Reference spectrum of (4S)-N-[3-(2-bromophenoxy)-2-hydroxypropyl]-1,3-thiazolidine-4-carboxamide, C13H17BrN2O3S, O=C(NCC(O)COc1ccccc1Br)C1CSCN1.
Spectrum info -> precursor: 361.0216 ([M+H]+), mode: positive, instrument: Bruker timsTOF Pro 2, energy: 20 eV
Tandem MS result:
88.0218 540
102.0562 76
160.0428 70
189.0699 751
229.9976 67
246.0137 999
255.9980 237
258.0128 147
260.0107 284
343.0141 251
343.9909 166
345.0073 462
361.0200 718
Collision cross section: 170.4
